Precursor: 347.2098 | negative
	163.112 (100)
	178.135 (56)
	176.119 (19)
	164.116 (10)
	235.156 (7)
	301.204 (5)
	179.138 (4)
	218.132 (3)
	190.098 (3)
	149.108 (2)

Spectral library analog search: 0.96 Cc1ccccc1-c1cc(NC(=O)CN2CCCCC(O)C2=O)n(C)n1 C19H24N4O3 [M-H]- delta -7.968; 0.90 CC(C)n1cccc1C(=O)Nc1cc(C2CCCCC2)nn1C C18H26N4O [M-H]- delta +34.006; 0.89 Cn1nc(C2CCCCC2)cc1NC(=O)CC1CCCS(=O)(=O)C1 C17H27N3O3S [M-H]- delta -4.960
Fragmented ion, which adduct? [M-H]-
What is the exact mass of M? 348.2161
Best-fit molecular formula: C18H28N4O3
SMILES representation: Cn1nc(C2CCCCC2)cc1NC(=O)CN1CCCCC(O)C1=O
Which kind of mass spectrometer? Bruker timsTOF Pro 2
Which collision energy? 60 eV
CCS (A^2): 196.4
